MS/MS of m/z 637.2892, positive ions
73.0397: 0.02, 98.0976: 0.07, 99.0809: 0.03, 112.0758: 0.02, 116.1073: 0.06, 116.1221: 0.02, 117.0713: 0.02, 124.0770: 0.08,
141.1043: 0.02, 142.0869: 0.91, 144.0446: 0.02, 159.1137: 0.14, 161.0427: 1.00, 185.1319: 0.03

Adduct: [2M+H]+. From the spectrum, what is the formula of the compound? C17H22N2O2S. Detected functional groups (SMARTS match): alcohol, urea, benzene ring, piperidine, thiophene. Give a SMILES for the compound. CC(NC(=O)N1CCC(CO)CC1)c1csc2ccccc12. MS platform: Bruker timsTOF Pro 2. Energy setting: 60 eV. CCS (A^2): 245.0.
